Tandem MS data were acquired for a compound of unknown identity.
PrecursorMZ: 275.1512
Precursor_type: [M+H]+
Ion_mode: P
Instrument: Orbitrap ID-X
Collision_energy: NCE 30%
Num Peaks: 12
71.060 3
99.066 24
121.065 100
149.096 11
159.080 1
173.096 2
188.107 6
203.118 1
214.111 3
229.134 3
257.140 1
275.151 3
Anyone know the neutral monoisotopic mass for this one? 274.1430. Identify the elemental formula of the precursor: C14H19N4O2+. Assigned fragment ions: 149.096 C10H13O+, 121.065 C8H9O+, 99.066 C3H7N4+. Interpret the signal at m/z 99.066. C3H7N4+. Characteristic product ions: 121.065 = methoxybenzyl. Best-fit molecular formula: C14H18N4O2. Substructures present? amide; methoxy; benzene ring. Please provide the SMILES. c1cc(CC(C)C(=O)Nc2cn(C)nn2)ccc1OC.
